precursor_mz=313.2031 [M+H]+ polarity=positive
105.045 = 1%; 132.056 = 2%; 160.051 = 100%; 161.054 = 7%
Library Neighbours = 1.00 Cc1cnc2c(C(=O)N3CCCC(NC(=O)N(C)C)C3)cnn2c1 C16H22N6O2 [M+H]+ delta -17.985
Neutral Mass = 312.1950
Formula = C18H24N4O
Precursor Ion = C18H25N4O+
Fragments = 160.051 C8H6N3O+
Rdbe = 9
Smiles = Cc1ccn2ncc(C(=O)N3CC4(C)CC3CC(C)(C)C4)c2n1
Instrument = Bruker timsTOF Pro 2
Collision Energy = 40 eV
Ccs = 174.4
